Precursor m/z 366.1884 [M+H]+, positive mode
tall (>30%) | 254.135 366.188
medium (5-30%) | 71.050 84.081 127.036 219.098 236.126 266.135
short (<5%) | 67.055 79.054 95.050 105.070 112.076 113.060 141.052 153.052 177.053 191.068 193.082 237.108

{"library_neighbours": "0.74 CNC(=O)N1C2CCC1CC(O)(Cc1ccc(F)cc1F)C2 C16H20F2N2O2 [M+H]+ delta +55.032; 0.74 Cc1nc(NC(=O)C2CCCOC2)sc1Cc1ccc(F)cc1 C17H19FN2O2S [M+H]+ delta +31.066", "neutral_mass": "365.1803", "candidate_formulas": "C13H25F2N7OS (+0.5 ppm), C20H25F2NO3 (+2.4 ppm), C14H26F2N5O2P (+5.2 ppm), C11H27N9OS2 (+8.6 ppm), C18H24F5NO (+9.1 ppm); 43 CHNOPSFCl formulas within 10 ppm", "formula": "C20H25F2NO3", "smiles": "O=C(O)CC1(CN2C3CCC2CC(O)(Cc2ccc(F)cc2F)C3)CC1", "instrument": "Bruker timsTOF Pro 2", "collision_energy": "40 eV", "ccs": "182.2"}
